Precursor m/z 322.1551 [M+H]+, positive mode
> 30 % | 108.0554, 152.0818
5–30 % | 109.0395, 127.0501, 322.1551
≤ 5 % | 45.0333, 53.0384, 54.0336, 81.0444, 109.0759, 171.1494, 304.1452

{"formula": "C19H19N3O2", "fragments": "152.0818 C7H10N3O+; 109.0395 C5H5N2O+; 108.0554 C5H6N3+; 45.0333 C2H5O+", "smiles": "Cc1cc(C(=O)NCCOc2ccccc2-c2ccccc2)n[nH]1", "instrument": "Orbitrap ID-X", "collision_energy": "NCE 15/20/60 merged"}
